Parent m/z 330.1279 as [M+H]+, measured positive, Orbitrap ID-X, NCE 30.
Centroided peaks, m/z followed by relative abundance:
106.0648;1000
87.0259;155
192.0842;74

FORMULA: C17H19N3O2S
SMILES: c1cc(CCNC(=O)c2ccc(OC3CCSC3)nc2)ccn1
